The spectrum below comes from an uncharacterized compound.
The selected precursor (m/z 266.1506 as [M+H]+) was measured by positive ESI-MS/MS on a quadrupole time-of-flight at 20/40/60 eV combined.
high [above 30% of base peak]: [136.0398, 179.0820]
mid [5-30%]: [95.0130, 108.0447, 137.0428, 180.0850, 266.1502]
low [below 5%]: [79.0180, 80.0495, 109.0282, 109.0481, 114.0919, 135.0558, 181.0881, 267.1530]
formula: C13H19N3O3
smiles: Cn1cc(C(=O)NCCN2CCOCC2)ccc1=O
name: 1-methyl-N-[2-(morpholin-4-yl)ethyl]-6-oxo-1,6-dihydropyridine-3-carboxamide
